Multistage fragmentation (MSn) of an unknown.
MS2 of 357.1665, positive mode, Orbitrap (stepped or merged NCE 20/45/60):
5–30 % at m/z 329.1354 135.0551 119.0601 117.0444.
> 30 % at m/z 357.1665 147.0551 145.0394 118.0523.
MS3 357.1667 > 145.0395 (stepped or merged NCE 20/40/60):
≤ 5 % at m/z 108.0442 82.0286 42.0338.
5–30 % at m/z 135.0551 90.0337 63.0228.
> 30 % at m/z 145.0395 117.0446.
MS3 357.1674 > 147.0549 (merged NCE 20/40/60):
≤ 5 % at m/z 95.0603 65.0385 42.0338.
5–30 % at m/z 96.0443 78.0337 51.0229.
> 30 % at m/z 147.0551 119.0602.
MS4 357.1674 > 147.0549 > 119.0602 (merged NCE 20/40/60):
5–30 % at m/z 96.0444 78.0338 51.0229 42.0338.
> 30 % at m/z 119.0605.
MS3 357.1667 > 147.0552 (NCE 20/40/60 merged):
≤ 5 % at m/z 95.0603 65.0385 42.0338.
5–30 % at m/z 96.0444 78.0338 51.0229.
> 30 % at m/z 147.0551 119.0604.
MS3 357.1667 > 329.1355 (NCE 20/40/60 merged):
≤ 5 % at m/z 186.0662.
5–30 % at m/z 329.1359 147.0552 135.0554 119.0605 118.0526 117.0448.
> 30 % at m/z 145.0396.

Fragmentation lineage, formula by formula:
C17H21N6O3+ -(C9H16N4O2)-> C8H5N2O+
C17H21N6O3+ -(C9H14N4O2)-> C8H7N2O+ -(CO)-> C7H7N2+
C17H21N6O3+ -(C2H4)-> C15H17N6O3+
{"adduct": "[M+H]+", "formula": "C17H20N6O3", "smiles": "CCn1c(C2CC(OC)CN2C(=O)c2ccc3nccn3c2)n[nH]c1=O"}
